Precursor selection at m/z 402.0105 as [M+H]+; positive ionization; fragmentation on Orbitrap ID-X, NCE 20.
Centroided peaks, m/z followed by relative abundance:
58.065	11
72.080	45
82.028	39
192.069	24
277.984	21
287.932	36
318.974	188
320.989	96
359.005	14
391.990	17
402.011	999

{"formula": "C14H13FIN3O2", "name": "3-cyclopropyl-1-(2-fluoro-4-iodophenyl)-6-(methylamino)pyrimidine-2,4(1H,3H)-dione", "smiles": "CNc1cc(=O)n(C2CC2)c(=O)n1-c1ccc(I)cc1F"}
